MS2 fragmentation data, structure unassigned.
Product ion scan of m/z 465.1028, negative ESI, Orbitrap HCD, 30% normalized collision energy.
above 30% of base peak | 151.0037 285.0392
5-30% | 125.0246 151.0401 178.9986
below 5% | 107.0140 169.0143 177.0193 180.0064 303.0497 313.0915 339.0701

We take [M-H]-, so the intact neutral weighs 465.1028 + 1.0073 = 466.1101 Da.
Filtering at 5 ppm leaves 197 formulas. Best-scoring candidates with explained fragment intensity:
C15H23N4O11P 0.0 ppm, 100%
C18H14N10O6 +0.6 ppm, 100%
C21H22O12 -2.3 ppm, 98%
Fragment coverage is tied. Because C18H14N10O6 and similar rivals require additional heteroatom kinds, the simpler C21H22O12 is chosen (-2.3 ppm; RDBE 11).
Main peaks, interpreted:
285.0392 C15H9O6-, loss of a hexose (C6H12O6)
178.9986 C8H3O5-, loss of C13H18O7
151.0401 C8H7O3-, loss of C13H14O9
151.0037 C7H3O4-, loss of C14H18O8
125.0246 C6H5O3-, loss of C15H16O9
Which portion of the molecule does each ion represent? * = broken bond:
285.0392 *C1C(=O)c2c(O)cc(O)cc2OC1c1ccc(O)c(O)c1
151.0037 *Oc1cc(O)cc(O)c1C(*)=O
125.0246 *Oc1cc(O)cc(O)c1*
Natural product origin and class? Shikimates and Phenylpropanoids / Flavonoids / Dihydroflavonols
Structure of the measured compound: Taxifolin-3-glucoside, C21H22O12, O=C1c2c(O)cc(O)cc2OC(c2ccc(O)c(O)c2)C1OC1OC(CO)C(O)C(O)C1O.
